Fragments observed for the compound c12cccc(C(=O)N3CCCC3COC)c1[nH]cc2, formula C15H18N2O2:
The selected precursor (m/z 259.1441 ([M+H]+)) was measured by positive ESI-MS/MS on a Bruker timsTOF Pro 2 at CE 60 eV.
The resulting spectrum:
89.0389|37 / 116.0501|100 / 144.0461|5
Collision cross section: 158.2
